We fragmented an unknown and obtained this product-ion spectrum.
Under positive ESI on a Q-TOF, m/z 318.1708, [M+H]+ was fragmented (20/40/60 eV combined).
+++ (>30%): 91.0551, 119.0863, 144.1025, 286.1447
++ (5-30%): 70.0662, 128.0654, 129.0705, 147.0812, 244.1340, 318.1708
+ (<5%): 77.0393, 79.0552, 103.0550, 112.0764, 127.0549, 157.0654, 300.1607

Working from [M+H]+: M = 318.1708 - 1.0073 = 317.1635 Da.
Only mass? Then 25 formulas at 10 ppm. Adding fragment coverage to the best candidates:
C11H23N7O2S +0.4 ppm, 97%
C18H23NO4 +2.6 ppm, 98%
C12H24N5O3P +5.8 ppm, 94%
C11H20FN7O3 +7.4 ppm, 94%
Result: C18H23NO4 (+2.6 ppm, RDBE 8). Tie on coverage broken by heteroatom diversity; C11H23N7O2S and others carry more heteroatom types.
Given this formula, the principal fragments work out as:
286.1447 C17H20NO3+, loss of methanol (CH4O)
244.1340 C15H18NO2+, loss of C3H6O2 (methyl acetate or propionic acid)
147.0812 C10H11O+, loss of C8H13NO3
144.1025 C7H14NO2+, loss of C11H10O2
119.0863 C9H11+, loss of C9H13NO4
91.0551 C7H7+, loss of C11H17NO4
70.0662 C4H8N+, loss of C14H16O4; pyrrolinium (proline/pyrrolidine immonium)
Which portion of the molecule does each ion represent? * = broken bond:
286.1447 *C(=O)CC1CCCN1C(=O)C1(c2ccccc2)CC(O)C1
244.1340 *C1CCCN1C(=O)C1(c2ccccc2)CC(O)C1
147.0812 *C1(c2ccccc2)CC(O)C1
144.1025 *N1CCCC1CC(=O)OC
The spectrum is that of methyl 2-{1-[(1s,3s)-3-hydroxy-1-phenylcyclobutanecarbonyl]pyrrolidin-2-yl}acetate, C18H23NO4, SMILES COC(=O)CC1CCCN1C(=O)C1(c2ccccc2)CC(O)C1.
